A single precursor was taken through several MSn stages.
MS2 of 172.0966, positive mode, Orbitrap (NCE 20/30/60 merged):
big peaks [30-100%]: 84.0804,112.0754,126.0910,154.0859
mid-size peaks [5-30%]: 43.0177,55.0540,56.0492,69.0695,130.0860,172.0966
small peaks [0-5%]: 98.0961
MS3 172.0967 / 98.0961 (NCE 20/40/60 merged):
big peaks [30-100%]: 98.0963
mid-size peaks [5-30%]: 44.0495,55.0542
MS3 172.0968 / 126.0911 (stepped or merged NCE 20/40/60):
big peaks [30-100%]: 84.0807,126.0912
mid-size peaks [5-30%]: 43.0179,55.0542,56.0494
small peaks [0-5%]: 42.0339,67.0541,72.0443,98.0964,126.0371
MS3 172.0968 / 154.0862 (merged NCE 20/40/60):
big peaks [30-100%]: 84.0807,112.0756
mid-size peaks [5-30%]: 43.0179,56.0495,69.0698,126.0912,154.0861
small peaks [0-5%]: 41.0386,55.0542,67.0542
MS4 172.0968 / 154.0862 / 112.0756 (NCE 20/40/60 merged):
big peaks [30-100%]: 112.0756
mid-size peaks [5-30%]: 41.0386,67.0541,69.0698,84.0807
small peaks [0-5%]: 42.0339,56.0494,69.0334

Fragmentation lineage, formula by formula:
C8H14NO3+, minus C2H2O3 gives C6H12N+
C8H14NO3+, minus CH2O2 gives C7H12NO+
C8H14NO3+, minus H2O gives C8H12NO2+, minus C2H2O gives C6H10NO+
{"adduct": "[M+H]+", "formula": "C8H13NO3", "smiles": "CC(=O)N1CCCC(C(=O)O)C1"}
